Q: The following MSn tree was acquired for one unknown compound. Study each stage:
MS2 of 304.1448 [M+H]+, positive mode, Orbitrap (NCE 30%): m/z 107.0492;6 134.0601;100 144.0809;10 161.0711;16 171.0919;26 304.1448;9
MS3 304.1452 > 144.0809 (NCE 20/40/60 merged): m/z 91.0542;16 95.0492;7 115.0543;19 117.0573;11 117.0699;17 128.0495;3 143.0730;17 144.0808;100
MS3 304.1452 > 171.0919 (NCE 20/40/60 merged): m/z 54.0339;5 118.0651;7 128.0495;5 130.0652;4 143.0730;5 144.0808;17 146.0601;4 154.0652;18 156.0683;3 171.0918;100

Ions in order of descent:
C19H18N3O+ -(C9H8N2O)-> C10H10N+
C19H18N3O+ -(C8H7NO)-> C11H11N2+
1. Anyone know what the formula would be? C19H17N3O
2. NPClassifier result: Alkaloids > Anthranilic acid alkaloids
3. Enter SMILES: CN1c2ccccc2C(=O)N2CCc3c([nH]c4ccccc34)C21
4. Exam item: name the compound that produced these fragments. Evodiamine
5. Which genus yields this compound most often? Tetradium
